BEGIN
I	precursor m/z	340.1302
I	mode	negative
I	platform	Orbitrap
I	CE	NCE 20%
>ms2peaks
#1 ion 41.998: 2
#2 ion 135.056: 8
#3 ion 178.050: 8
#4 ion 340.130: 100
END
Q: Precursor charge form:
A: [M-H]-
Q: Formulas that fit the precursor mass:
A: C18H19N3O4 (-0.2 ppm), C13H19F4N3O3 (+3.6 ppm), C15H26ClF2NOS (-5.0 ppm); 29 CHNOPSFCl formulas within 5 ppm
Q: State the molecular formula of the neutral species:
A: C18H19N3O4
Q: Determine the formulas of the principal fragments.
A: 178.050 C9H8NO3-, 135.056 C7H7N2O-
Q: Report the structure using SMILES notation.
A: Cc1ccc(C(=O)NCCNC(=O)c2ccc3c(c2)OCCO3)cn1
